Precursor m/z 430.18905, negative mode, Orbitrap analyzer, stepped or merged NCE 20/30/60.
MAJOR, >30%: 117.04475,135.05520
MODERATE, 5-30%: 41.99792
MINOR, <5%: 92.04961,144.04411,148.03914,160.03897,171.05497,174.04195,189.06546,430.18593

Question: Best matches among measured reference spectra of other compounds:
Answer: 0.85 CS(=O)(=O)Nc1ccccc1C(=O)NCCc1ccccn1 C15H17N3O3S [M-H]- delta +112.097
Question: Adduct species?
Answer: [M-H]-
Question: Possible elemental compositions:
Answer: C19H34ClF3NO2P (-1.0 ppm), C24H25N5O3 (+1.4 ppm), C16H26F5N5O3 (+1.7 ppm); 61 CHNOPSFCl formulas within 5 ppm
Question: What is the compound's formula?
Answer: C24H25N5O3
Question: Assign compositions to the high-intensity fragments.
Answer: 41.99792 CNO-
Question: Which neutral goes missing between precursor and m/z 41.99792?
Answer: C23H24N4O2
Question: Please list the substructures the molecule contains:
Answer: amide, lactam, tertiary amine, nitrile, benzene ring, piperidine
Question: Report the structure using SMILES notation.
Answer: N#Cc1ccc(CN2CCC(NC(=O)CC3NC(=O)c4ccccc4NC3=O)CC2)cc1
